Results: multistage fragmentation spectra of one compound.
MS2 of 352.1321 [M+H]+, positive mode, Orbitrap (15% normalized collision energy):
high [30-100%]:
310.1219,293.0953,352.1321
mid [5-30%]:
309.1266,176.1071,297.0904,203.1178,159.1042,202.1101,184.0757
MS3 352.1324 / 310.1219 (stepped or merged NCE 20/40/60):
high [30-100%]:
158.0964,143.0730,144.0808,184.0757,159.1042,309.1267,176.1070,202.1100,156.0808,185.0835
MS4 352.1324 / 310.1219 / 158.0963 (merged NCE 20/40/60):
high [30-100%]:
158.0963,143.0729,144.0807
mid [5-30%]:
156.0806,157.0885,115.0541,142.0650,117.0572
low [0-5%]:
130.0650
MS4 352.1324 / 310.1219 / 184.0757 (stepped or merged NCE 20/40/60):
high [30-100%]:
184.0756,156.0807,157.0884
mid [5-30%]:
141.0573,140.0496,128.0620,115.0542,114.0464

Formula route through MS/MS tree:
C16H22N3O4S+, minus C2H2O gives C14H20N3O3S+, minus C3H8N2O3S gives C11H12N+
C16H22N3O4S+, minus C2H2O gives C14H20N3O3S+, minus C2H10N2O2S gives C12H10NO+
Formula: C16H21N3O4S
Smiles: CCNS(=O)(=O)c1cc(-c2c(CC)noc2NC(C)=O)ccc1C
Name: N-{3-ETHYL-4-[3-(ETHYLSULFAMOYL)-4-METHYLPHENYL]-1,2-OXAZOL-5-YL}ACETAMIDE
